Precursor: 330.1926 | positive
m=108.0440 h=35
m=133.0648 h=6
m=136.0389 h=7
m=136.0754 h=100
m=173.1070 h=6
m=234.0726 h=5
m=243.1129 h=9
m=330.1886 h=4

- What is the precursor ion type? [M+H]+
- Anyone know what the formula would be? C17H23N5O2
- MS2 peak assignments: 173.1070 C11H13N2+, 136.0754 C8H10NO+, 108.0440 C6H6NO+
- Detected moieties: amide; tertiary amine; pyridine; pyrrolidine; pyrazole
- In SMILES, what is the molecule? CCOc1ccc(CN2CCC(NC(=O)c3ccnn3C)C2)cn1
- Which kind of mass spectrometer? Orbitrap ID-X
- Which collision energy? NCE 30
